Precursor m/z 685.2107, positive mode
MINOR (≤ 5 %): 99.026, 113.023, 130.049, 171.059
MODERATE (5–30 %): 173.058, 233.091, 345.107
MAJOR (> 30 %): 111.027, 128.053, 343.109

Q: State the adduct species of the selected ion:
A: [2M+H]+
Q: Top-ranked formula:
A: C16H17F3N2OS
Q: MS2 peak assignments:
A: 128.053 C6H10NS+; 111.027 C6H7S+
Q: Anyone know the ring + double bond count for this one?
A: 8
Q: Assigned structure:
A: CC(NC(=O)NCCc1cccs1)c1cccc(C(F)(F)F)c1
Q: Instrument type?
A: Bruker timsTOF Pro 2
Q: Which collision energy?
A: stepped 20/40/60 eV
Q: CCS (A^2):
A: 248.0
